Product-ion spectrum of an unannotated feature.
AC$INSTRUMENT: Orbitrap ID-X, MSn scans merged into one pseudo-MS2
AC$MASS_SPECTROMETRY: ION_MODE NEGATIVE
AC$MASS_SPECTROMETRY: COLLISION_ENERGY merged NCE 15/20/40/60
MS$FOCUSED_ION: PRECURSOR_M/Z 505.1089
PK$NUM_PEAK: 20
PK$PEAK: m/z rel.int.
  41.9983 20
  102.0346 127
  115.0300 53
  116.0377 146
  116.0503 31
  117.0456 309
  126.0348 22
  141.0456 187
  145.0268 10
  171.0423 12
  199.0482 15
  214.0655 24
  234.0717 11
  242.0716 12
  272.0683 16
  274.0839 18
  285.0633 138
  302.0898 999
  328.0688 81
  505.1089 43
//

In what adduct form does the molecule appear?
[M-H]-
Write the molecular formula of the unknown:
C24H16F6N4O2
Proposed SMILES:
N#Cc1ccc(CC(=NNC(=O)Nc2ccc(OC(F)(F)F)cc2)c2cccc(C(F)(F)F)c2)cc1
Identified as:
Metaflumizone
